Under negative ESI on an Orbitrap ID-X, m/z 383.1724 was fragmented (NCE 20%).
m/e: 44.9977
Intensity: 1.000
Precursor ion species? [M+HCOO]-
Q: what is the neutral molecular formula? C19H22N4O2
Anyone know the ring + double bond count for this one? 11
SMILES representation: COc1nn(C)cc1CNC(=O)NC(C)c1cccc2ccccc12
